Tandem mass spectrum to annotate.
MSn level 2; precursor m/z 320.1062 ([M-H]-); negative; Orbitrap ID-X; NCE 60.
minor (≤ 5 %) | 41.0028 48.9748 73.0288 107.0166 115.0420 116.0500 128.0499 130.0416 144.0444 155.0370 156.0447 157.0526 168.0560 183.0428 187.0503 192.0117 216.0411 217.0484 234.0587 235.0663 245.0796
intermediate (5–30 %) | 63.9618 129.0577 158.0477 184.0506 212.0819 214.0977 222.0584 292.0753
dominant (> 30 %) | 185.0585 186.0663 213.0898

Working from [M-H]-: M = 320.1062 + 1.0073 = 321.1135 Da.
Filtering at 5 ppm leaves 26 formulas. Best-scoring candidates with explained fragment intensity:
C10H19F4N3O2S +0.2 ppm, 63%
C9H20N7O2PS -0.6 ppm, 97%
C15H16FN3O4 +3.1 ppm, 88%
C15H19N3O3S -3.8 ppm, 100%
C13H13F2N7O -4.6 ppm, 94%
Best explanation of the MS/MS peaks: C15H19N3O3S (-3.8 ppm, RDBE 8).
Product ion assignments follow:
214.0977 C12H12N3O-, loss of C3H6O2S
213.0898 C12H11N3O-, loss of C3H7O2S
212.0819 C12H10N3O-, loss of C3H8O2S
186.0663 C10H8N3O-, loss of C5H10O2S
185.0585 C10H7N3O-, loss of C5H11O2S
184.0506 C10H6N3O-, loss of C5H12O2S
63.9618 O2S-, loss of C15H18N3O
The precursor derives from N-[3-(6-ethoxypyridazin-3-yl)phenyl]propane-1-sulfonamide (C15H19N3O3S), SMILES CCCS(=O)(=O)Nc1cccc(-c2ccc(OCC)nn2)c1.
